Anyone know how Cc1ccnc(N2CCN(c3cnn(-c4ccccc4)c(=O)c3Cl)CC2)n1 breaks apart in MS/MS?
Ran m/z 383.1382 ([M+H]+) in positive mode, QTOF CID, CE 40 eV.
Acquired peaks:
strong at m/z 136.0873 [C7H10N3+] 162.1029 [C9H12N3+].
medium at m/z 93.0452 [C5H5N2+] 147.0793 220.0404 248.0595 [C12H11ClN3O+] 383.1388 [C19H20ClN6O+].
weak at m/z 77.0389 [C6H5+] 94.0653 109.0763 110.0716 [C5H8N3+] 134.0717 [C7H8N3+] 160.0878 [C9H10N3+] 347.1620 [C19H19N6O+].
